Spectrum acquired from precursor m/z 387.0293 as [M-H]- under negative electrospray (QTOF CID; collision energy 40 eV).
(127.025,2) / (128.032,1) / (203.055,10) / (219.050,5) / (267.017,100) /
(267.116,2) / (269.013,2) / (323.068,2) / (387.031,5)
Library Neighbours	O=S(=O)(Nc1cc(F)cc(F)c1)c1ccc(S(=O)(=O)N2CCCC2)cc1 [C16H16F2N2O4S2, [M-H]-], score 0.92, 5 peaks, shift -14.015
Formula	C15H14F2N2O4S2
Groups	aniline nitrogen, sulfonamide, benzene ring, aryl fluoride
Smiles	O=S(=O)(Nc1cc(F)cc(F)c1)c1ccc(S(=O)(=O)NC2CC2)cc1
